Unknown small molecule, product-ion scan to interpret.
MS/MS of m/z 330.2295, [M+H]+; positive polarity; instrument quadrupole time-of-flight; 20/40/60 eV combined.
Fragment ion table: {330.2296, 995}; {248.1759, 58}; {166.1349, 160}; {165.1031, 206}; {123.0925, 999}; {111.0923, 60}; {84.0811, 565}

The [M+H]+ assignment implies a neutral mass of 330.2295 - 1.0073 = 329.2222 Da.
10 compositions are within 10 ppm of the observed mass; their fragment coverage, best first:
C18H27N5O +2.0 ppm, 100%
C15H28FN5O2 -1.5 ppm, 97%
C16H32N3O2P -3.0 ppm, 97%
C15H31N5OS -8.2 ppm, 97%
C17H32ClN3O -3.5 ppm, 87%
Tied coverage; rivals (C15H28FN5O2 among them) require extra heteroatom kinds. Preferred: C18H27N5O, +2.0 ppm, RDBE 8.
Proposed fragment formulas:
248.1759 C14H22N3O+, loss of C4H6N2
166.1349 C9H16N3+, loss of C9H12N2O
165.1031 C9H13N2O+, loss of C9H15N3
123.0925 C7H11N2+, loss of C11H17N3O
111.0923 C6H11N2+, loss of C12H17N3O
84.0811 C5H10N+, loss of C13H18N4O; tetrahydropyridinium (piperidine type)
Substructure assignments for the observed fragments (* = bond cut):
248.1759 *C1CCCN(C(=O)CCc2c(C)nn(C)c2C)C1
166.1349 *N1CCCC(n2cc(C)cn2)C1
165.1031 *C(=O)CCc1c(C)nn(C)c1C
123.0925 *Cc1c(C)nn(C)c1C
So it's c1(C)nn(C)c(C)c1CCC(=O)N1CCCC(n2cc(C)cn2)C1, which fits C18H27N5O.
Other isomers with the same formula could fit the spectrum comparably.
